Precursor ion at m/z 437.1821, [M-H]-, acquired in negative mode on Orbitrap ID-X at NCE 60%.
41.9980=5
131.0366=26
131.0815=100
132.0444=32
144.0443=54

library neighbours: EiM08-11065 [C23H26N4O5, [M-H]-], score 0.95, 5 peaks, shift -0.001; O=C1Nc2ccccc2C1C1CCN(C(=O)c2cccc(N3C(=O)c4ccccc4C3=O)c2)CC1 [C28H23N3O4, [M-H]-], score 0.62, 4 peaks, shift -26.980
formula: C23H26N4O5
precursor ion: C23H25N4O5-
fragments: 41.9980 CNO-
class: Organic acids and derivatives > Carboxylic acids and derivatives > Amino acids, peptides, and analogues
groups: carboxylic acid; amide; urea; benzene ring; indole
name: EiM08-12174
smiles: NC(=O)NCCCC(NC(=O)Cn1ccc2ccc(OCc3ccccc3)cc21)C(=O)O
